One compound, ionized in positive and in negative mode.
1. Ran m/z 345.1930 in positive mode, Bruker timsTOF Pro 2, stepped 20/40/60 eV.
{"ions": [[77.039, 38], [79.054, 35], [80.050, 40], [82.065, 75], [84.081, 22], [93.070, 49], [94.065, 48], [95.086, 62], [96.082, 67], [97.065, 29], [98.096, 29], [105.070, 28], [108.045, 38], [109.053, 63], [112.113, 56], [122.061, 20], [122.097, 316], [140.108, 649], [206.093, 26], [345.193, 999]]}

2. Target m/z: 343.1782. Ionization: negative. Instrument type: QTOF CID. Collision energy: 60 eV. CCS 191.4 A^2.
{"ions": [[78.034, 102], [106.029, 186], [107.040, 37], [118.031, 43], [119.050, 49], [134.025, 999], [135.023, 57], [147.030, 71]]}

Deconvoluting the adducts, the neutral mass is 344.1857 from 345.1930 as [M+H]+; 344.1855 from 343.1782 as [M-H]-.
1. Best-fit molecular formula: C18H24N4O3
2. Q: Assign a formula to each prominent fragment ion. from the [M+H]+ precursor, 140.108 C8H14NO+; 122.097 C8H12N+; 96.082 C6H10N+; 95.086 C7H11+; 82.065 C5H8N+
3. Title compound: N-{4-[(3-methyl-1,2,4-oxadiazol-5-yl)methoxy]phenyl}-3-(piperidin-4-yl)propanamide
4. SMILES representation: Cc1noc(COc2ccc(NC(=O)CCC3CCNCC3)cc2)n1
